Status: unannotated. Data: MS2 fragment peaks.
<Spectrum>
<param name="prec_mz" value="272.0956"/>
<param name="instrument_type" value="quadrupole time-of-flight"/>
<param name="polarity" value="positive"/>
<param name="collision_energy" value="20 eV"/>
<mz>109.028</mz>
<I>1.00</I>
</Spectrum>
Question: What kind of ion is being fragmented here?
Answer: [M+H]+
Question: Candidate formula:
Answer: C12H17NO4S
Question: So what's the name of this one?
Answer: 2,3-dimethyl-4-(2-methylfuran-3-carbonyl)-1lambda6-thiomorpholine-1,1-dione
Question: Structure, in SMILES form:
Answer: Cc1occc1C(=O)N1CCS(=O)(=O)C(C)C1C
